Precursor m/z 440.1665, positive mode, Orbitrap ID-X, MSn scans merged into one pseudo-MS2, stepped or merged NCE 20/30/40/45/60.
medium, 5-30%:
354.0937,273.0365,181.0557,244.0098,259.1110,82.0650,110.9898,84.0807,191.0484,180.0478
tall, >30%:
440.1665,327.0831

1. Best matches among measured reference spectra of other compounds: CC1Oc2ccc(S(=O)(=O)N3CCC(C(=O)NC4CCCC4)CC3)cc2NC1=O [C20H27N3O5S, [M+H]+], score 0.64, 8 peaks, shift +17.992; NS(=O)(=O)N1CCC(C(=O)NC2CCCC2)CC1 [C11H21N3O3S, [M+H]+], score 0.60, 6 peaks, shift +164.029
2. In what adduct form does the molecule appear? [M+H]+
3. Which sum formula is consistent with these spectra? C20H29N3O4S2
4. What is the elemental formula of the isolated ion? C20H30N3O4S2+
5. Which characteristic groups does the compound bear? amide; sulfonamide; piperidine; pyrrolidine; thiophene
6. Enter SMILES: O=C(NC1CCCC1)C1CCN(S(=O)(=O)c2cc(C(=O)N3CCCC3)cs2)CC1
7. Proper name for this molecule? N-CYCLOPENTYL-1-{[4-(PYRROLIDINE-1-CARBONYL)THIOPHEN-2-YL]SULFONYL}PIPERIDINE-4-CARBOXAMIDE
